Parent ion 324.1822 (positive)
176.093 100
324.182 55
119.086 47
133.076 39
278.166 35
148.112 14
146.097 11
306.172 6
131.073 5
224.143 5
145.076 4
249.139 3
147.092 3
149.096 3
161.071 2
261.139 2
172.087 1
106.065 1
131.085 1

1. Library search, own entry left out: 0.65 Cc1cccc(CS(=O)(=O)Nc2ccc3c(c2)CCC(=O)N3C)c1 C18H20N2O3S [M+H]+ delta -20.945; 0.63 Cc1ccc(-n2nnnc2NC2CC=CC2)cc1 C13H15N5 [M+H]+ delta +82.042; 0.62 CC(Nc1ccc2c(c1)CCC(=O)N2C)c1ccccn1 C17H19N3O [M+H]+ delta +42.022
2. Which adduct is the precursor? [M+H]+
3. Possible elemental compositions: C18H21N5O (+1.0 ppm), C10H22F5N5O (+1.5 ppm), C10H25N7O3S (+3.0 ppm), C16H26N3O2P (-4.1 ppm), C13H21F4N5 (+5.0 ppm); 11 CHNOPSFCl formulas within 5 ppm
4. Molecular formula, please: C18H21N5O
5. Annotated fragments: 176.093 C8H10N5+, 148.112 C10H14N+, 119.086 C9H11+
6. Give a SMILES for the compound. Cc1ccc(-n2nnnc2NCC(O)c2cc(C)cc(C)c2)cc1
7. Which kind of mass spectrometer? Orbitrap ID-X
8. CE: NCE 20
